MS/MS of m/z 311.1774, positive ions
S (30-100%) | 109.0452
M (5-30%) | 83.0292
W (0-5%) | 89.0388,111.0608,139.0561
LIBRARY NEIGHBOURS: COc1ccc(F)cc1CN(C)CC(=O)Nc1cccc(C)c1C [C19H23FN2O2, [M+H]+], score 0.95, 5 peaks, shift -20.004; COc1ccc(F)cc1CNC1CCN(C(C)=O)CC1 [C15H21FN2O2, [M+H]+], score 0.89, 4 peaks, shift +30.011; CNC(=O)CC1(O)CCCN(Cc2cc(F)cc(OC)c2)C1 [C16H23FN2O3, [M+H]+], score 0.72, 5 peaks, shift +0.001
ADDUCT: [M+H]+
CANDIDATE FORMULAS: C18H27ClO2 (+0.5 ppm), C16H23FN2O3 (+2.7 ppm), C13H28Cl2N4 (+3.3 ppm), C11H21F3N6O (-8.9 ppm); 26 CHNOPSFCl formulas within 10 ppm
FORMULA: C16H23FN2O3
FRAGMENTS: 139.0561 C8H8FO+; 109.0452 C7H6F+; 83.0292 C5H4F+
DIAGNOSTIC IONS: 109.0452 = fluorobenzyl
SMILES: CNC(=O)C1(COC)CCCN1Cc1cc(F)ccc1OC
INSTRUMENT: Bruker timsTOF Pro 2
COLLISION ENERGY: 60 eV
CCS: 168.4
